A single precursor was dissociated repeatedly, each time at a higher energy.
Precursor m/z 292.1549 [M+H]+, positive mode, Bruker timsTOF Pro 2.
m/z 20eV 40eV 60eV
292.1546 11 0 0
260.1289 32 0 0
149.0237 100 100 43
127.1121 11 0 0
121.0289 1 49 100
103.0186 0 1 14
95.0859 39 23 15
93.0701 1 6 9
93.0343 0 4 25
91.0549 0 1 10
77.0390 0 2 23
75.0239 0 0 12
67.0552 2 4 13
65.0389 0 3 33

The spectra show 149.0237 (C8H5O3+) as the strongest signal at low energy, with 121.0289 (C7H5O2+) taking its place at high energy.
- Fragmentation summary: 260.1289 C15H18NO3+; 149.0237 C8H5O3+; 127.1121 C8H15O+; 121.0289 C7H5O2+; 103.0186 C7H3O+; 95.0859 C7H11+; 93.0343 C6H5O+; 91.0549 C7H7+
- Formula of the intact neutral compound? C16H21NO4
- SMILES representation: CC1(C)C(NC(=O)c2cccc(C(=O)O)c2)C(C)C1OC
- Compound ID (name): 3-[(3-methoxy-2,2,4-trimethylcyclobutyl)carbamoyl]benzoic acid
